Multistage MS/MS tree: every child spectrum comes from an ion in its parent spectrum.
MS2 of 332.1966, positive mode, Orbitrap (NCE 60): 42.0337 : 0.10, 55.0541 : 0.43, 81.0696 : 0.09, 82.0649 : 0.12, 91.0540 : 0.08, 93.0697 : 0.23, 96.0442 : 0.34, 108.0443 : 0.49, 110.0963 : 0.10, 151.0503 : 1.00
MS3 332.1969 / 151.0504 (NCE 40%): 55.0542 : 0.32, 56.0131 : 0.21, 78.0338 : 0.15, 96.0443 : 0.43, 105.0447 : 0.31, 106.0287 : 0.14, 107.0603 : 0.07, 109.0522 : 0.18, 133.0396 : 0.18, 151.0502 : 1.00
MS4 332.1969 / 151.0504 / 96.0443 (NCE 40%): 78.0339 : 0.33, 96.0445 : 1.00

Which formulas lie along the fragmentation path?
C18H26N3O3+, minus C11H19NO gives C7H7N2O2+, minus C2HNO gives C5H6NO+
PRECURSOR_TYPE: [M+H]+. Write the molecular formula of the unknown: C18H25N3O3. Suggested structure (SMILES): O=C(NCc1ccc(OCC2CC2)nc1)N1CCC2(CCO2)CC1.
